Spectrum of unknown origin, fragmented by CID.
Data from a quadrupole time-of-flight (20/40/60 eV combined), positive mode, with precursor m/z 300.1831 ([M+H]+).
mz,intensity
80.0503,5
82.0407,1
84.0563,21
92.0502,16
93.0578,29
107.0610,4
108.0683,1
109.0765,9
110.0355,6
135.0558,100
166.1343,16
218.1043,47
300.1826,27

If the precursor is [M+H]+, then M = 300.1831 - 1.0073 = 299.1758 Da.
Filtering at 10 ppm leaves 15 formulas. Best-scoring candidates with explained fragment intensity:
C13H22FN5O2 +0.2 ppm, 81%
C14H26N3O2P -1.5 ppm, 81%
C16H21N5O +4.1 ppm, 100%
C13H25N5OS -7.2 ppm, 81%
On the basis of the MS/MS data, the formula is C16H21N5O (+4.1 ppm; 9 rings and double bonds).
Sub-formulas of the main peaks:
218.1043 C10H12N5O+, loss of C6H10
166.1343 C9H16N3+, loss of C7H6N2O
135.0558 C7H7N2O+, loss of C9H15N3
109.0765 C6H9N2+, loss of C10H13N3O
93.0578 C6H7N+, loss of C10H15N4O
92.0502 C6H6N+, loss of C10H16N4O
84.0563 C3H6N3+, loss of C13H16N2O
Fragmentation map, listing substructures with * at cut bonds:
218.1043 *n1nccc1NC(=O)NCc1ccncc1
166.1343 *Nc1ccnn1C1CCCCC1
135.0558 *C(=O)NCc1ccncc1
109.0765 *NCc1ccncc1
The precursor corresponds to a C16H21N5O species with structure O=C(NCc1ccncc1)Nc1ccnn1C1CCCCC1.
Isomeric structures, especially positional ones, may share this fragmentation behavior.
